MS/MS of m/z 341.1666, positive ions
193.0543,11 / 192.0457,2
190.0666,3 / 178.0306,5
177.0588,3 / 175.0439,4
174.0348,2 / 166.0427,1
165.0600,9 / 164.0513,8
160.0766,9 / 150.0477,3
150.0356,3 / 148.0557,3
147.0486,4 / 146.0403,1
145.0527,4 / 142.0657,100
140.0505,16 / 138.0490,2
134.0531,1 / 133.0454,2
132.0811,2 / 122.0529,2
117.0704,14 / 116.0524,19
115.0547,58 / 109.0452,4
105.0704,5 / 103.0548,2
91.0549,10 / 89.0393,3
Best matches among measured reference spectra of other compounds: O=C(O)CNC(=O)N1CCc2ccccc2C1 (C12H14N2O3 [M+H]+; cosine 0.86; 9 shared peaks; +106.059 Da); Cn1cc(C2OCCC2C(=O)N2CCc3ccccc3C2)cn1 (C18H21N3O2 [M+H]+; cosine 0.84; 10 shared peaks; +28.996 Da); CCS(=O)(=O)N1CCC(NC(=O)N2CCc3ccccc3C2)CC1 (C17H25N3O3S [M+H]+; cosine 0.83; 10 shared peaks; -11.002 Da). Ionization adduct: [M+H]+. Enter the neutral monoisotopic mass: 340.1587. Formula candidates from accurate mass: C14H27Cl2FN4 (-1.0 ppm), C20H21FN2O2 (+1.8 ppm), C15H22ClFN6 (+4.3 ppm), C20H24N2OS (-4.7 ppm), C16H30Cl2O3 (+6.2 ppm); 45 CHNOPSFCl formulas within 10 ppm. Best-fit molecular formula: C20H21FN2O2. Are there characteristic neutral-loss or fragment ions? 109.0452 = fluorobenzyl. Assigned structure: Fc1cc2c(cc1OC)CCN(C(=O)N1CCc3ccccc3C1)C2. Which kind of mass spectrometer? Bruker timsTOF Pro 2. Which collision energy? 60 eV. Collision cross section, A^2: 181.9.
